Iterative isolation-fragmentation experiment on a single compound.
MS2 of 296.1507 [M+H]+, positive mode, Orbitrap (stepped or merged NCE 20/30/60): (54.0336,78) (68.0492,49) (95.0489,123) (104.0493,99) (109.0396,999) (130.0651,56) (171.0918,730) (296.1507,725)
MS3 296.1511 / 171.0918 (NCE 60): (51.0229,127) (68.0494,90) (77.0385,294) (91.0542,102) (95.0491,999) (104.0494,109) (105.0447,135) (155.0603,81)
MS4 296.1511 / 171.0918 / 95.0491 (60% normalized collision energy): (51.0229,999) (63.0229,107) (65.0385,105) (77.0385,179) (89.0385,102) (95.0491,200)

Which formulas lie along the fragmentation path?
C16H18N5O+, minus C5H7N3O gives C11H11N2+
1. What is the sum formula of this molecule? C16H17N5O
2. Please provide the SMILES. Cn1nccc1C(=O)NCCc1cnn(-c2ccccc2)c1
